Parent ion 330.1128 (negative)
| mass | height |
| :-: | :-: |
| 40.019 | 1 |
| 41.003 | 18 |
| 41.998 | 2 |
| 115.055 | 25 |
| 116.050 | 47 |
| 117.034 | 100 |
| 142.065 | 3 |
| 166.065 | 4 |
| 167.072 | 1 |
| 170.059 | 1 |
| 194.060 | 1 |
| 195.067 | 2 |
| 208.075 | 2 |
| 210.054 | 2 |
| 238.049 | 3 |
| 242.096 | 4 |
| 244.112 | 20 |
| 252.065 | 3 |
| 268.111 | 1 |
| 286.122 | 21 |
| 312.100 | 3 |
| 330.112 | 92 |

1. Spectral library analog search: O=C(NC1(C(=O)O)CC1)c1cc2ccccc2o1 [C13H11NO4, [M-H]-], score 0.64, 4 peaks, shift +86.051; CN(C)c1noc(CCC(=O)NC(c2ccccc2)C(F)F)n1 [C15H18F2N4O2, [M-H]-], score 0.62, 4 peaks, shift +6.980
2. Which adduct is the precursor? [M-H]-
3. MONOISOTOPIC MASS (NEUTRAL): 331.1208
4. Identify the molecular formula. C21H17NO3
5. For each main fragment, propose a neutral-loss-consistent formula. 286.122 C20H16NO-, 244.112 C18H14N-, 115.055 C9H7-
6. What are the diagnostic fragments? 41.998 = cyanate
7. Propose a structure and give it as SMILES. O=C1CC(c2ccccc2)Cc2[nH]c(=O)c(-c3ccccc3)c(O)c21
8. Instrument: Orbitrap ID-X, MSn scans merged into one pseudo-MS2
9. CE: stepped or merged NCE 20/40/60
